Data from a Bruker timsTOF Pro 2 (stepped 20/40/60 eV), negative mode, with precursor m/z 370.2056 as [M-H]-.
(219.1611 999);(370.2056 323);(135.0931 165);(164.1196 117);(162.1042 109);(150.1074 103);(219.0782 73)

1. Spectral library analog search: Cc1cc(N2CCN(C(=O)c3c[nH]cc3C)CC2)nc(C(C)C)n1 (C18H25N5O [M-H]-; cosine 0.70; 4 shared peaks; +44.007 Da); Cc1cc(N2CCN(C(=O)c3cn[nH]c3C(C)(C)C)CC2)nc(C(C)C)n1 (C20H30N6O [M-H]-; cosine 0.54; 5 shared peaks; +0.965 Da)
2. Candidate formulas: C20H26FN5O (+2.0 ppm), C16H32ClF2N3O2 (-6.0 ppm), C17H30FN5OS (-7.1 ppm), C15H33NO9 (-7.2 ppm), C13H31FN5O4P (+8.4 ppm); 40 CHNOPSFCl formulas within 10 ppm
3. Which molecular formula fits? C20H26FN5O
4. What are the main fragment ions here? 219.1611 C12H19N4-, 164.1196 C9H14N3-, 135.0931 C8H11N2-
5. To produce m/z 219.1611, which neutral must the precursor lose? C8H6FNO
6. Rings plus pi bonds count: 10
7. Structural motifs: urea, benzene ring, piperazine, pyrimidine, aryl fluoride
8. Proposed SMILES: Cc1cc(N2CCN(C(=O)NCc3ccc(F)cc3)CC2)nc(C(C)C)n1
